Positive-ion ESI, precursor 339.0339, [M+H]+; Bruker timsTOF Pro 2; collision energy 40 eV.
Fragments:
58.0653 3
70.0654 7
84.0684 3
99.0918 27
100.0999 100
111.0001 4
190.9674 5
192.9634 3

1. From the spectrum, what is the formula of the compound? C12H16Cl2N2O3S
2. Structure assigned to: 1-(3,4-dichloro-2-methoxybenzenesulfonyl)-4-methylpiperazine
3. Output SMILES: COc1c(S(=O)(=O)N2CCN(C)CC2)ccc(Cl)c1Cl
